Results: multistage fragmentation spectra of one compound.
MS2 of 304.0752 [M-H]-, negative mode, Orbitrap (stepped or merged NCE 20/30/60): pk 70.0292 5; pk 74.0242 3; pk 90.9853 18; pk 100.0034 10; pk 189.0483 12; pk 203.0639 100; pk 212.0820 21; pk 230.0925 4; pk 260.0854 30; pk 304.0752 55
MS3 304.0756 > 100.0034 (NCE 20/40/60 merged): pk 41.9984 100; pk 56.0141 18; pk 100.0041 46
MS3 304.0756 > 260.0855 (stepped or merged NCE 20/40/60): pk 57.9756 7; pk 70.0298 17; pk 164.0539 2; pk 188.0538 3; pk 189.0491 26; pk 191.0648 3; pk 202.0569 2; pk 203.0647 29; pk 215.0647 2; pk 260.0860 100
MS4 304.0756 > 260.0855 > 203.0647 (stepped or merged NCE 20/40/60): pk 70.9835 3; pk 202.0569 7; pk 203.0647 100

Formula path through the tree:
C14H14N3O3S- -(C11H12N2S)-> C3H2NO3-
C14H14N3O3S- -(CO2)-> C13H14N3OS- -(C2H3NO)-> C11H11N2S-
FORMULA	C14H15N3O3S
SMILES	Nc1c(C(=O)NCC(=O)O)sc2nc3c(cc12)CCCC3
